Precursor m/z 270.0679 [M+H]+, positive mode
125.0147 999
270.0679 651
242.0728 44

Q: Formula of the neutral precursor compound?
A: C16H12ClNO
Q: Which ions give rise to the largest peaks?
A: 242.0728 C15H13ClN+; 125.0147 C7H6Cl+
Q: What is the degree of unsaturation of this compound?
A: 11
Q: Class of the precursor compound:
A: Indoles and derivatives / N-alkylindoles
Q: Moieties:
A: aldehyde, benzene ring, indole, aryl chloride
Q: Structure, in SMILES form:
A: O=Cc1cn(Cc2ccc(Cl)cc2)c2ccccc12
Q: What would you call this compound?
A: Oncrasin-1
Q: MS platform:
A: Orbitrap ID-X
Q: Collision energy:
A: NCE 20%
